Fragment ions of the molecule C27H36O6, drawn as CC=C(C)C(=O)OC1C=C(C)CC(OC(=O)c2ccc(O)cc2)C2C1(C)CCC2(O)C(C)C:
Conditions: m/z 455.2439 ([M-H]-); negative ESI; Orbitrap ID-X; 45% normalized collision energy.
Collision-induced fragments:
{92.026: 18%, 93.034: 36%, 99.045: 95%, 108.021: 3%, 136.016: 56%, 137.024: 100%, 217.159: 6%, 355.189: 50%}
